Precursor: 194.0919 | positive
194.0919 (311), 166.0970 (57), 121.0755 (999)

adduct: [M+H]+
formula: C9H11N3O2
rdbe: 6
groups: carboxylic acid; pyrrolidine; pyrimidine
smiles: O=C(O)c1cc(N2CCCC2)ncn1
instrument: Orbitrap ID-X
collision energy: 30% (normalized)
